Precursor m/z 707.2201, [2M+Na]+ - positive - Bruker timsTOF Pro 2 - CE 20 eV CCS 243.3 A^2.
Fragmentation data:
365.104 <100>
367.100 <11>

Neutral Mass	342.1146
Formula	C16H20ClFN2O3
Fragments	365.104 C16H20ClFN2NaO3+
Rdbe	7
